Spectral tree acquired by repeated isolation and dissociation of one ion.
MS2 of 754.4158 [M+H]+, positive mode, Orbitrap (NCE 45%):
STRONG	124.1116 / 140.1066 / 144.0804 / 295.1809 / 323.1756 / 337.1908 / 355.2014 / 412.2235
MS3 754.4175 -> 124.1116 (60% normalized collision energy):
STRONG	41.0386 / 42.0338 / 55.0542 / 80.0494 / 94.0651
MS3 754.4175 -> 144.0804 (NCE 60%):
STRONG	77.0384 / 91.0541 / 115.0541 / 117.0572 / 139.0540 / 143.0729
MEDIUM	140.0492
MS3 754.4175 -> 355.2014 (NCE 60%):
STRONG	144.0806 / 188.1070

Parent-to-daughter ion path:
C43H56N5O7+ -(C35H42N4O7)-> C8H14N+
C43H56N5O7+ -(C22H29N3O4)-> C21H27N2O3+
Deduce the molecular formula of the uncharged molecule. C43H55N5O7. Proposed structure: c12ccccc1[nH]c1c2CCN2CC(CC(O)(CC)C2)CC1(C(=O)OC)c1cc2c(cc1OC)N(C)C1C(O)(C(N)=O)C(O)C3(CC)C=CCN4CCC21C43. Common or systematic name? Desacetylvinblastine amide.
